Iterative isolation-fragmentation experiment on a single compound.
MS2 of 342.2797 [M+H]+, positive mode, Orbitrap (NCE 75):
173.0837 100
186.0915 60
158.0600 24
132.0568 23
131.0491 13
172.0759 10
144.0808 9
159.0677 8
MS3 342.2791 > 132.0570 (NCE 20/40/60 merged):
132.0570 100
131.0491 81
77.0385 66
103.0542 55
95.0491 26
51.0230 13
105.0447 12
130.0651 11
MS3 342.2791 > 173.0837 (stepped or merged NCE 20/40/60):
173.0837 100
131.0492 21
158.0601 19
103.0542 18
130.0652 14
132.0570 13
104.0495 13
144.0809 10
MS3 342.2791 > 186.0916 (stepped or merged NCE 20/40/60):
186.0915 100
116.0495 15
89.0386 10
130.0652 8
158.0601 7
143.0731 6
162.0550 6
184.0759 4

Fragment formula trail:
C23H36NO+ -(C12H25)-> C11H11NO+
C23H36NO+ -(C11H24)-> C12H12NO+
- Deduce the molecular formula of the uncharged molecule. C23H35NO
- Molecule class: Quinolones and derivatives
- What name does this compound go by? Dihydroevocarpine
- Candidate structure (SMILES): CCCCCCCCCCCCCc1cc(=O)c2ccccc2n1C
